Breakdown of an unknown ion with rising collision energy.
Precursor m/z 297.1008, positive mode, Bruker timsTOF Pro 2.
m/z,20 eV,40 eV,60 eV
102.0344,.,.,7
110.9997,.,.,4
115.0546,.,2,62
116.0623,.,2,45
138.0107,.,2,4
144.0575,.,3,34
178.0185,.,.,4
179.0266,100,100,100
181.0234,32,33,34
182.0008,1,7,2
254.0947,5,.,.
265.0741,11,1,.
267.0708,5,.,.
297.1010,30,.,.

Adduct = [M+H]+
Fragments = 265.0741 C13H14ClN2O2+; 179.0266 C10H8ClO+; 116.0623 C9H8+; 115.0546 C9H7+
Formula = C14H17ClN2O3
Smiles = COCCN1C(=O)NC2CC1(C)Oc1c(Cl)cccc12
